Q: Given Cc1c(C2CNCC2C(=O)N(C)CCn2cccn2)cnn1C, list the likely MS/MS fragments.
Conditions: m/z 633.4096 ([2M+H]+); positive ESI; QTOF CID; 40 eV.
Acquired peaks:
MAJOR (>30%): 317.209 [C16H25N6O+] | MINOR (<5%): 153.140 / 112.075 [C6H10NO+] / 192.115 [C10H14N3O+] / 70.066 [C4H8N+] / 249.170 [C13H21N4O+]
